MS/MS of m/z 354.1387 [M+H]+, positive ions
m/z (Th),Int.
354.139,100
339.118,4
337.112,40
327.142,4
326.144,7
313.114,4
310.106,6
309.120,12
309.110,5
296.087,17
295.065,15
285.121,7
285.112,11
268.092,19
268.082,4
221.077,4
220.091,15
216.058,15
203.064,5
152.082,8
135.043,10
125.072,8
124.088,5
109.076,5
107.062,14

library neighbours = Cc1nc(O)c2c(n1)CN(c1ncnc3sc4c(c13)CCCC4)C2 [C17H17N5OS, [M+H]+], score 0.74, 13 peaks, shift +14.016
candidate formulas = C18H19N5OS (+1.1 ppm), C11H22F3NO8 (+4.7 ppm), C10H18ClF2N9O (+6.6 ppm), C18H16FN5O2 (+7.4 ppm); 68 CHNOPSFCl formulas within 10 ppm
formula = C18H19N5OS
fragments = 337.112 C18H17N4OS+; 326.144 C17H20N5S+; 295.065 C15H11N4OS+; 220.091 C11H14N3S+; 216.058 C11H10N3S+; 152.082 C7H10N3O+; 135.043 C6H5N3O+; 125.072 C6H9N2O+
smiles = Cc1nc(O)c2c(n1)CN(c1ncnc3sc4c(c13)CCC(C)C4)C2
instrument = Bruker timsTOF Pro 2
collision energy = 40 eV
ccs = 187.9
